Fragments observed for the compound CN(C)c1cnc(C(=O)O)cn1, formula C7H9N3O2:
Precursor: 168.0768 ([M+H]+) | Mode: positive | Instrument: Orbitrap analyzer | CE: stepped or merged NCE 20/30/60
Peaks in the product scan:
<p m="42.0337" h="9"/>
<p m="53.0258" h="3"/>
<p m="54.0336" h="4"/>
<p m="68.0492" h="3"/>
<p m="80.0365" h="88"/>
<p m="95.0602" h="100"/>
<p m="99.0112" h="3"/>
<p m="140.0818" h="33"/>
<p m="150.0662" h="35"/>
<p m="168.0768" h="73"/>
